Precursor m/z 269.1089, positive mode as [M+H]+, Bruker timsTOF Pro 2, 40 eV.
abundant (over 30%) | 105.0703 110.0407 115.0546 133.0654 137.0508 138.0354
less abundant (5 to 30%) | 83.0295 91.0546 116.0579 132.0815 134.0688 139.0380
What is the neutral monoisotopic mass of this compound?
268.1012
What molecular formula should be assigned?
C16H13FN2O
Compound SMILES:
N#Cc1cc(F)ccc1NC1c2ccccc2CC1O
Which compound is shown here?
5-fluoro-2-{[(1R,2S)-2-hydroxy-2,3-dihydro-1H-inden-1-yl]amino}benzonitrile
